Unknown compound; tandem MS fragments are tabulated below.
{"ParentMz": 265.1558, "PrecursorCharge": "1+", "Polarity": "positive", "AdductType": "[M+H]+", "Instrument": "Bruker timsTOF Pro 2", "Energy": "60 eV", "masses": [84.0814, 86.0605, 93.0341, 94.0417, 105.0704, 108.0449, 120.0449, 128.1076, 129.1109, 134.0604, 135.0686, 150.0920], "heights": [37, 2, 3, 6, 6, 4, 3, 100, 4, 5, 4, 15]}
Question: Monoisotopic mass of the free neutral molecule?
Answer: 264.1474
Question: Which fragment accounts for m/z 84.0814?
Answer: C5H10N+
Question: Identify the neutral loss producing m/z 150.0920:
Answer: C5H9NO2
Question: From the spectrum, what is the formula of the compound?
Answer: C14H20N2O3
Question: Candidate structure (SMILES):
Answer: CC(C)(C(=O)Nc1ccc(O)cc1)N1CCOCC1
